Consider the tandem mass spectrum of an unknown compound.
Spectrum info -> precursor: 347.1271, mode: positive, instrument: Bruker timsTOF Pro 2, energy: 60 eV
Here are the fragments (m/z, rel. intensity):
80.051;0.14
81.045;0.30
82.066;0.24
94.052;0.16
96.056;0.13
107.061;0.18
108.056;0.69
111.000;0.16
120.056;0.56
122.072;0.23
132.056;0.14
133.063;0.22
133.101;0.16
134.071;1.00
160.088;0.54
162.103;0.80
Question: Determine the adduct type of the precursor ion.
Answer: [M+H]+
Question: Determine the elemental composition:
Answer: C17H19ClN4O2
Question: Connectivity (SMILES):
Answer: C(Oc1ccccc1Cl)C(=O)NC1CCCN(c2cccnn2)C1
